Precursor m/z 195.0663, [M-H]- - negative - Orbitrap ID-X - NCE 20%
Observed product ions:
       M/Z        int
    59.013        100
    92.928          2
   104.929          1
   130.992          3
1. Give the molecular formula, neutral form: C10H12O4
2. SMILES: CC(=O)OCCc1ccc(O)c(O)c1
3. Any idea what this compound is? Hydroxytyrosol Acetate
